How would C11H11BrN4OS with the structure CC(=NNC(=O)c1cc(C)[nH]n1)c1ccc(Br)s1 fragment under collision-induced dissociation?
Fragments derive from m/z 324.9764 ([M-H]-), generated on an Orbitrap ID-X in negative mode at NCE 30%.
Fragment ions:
Peak m/z = 78.919; 81.046; 137.018; 157.077; 160.907; 161.043; 163.063; 164.018; 183.057; 185.084; 188.030; 189.038; 190.034; 202.021; 216.037; 217.045; 227.040; 245.051; 324.978
rel_int = 793; 144; 829; 34; 349; 42; 164; 26; 47; 395; 84; 999; 255; 879; 61; 179; 40; 546; 80
assignment = Br-; C4H5N2-; C6H5N2S-; -; C4H2BrS-; -; C7H7N4O-; -; -; -; -; -; -; -; -; -; C11H7N4S-; C11H9N4OS-; C11H10BrN4OS-
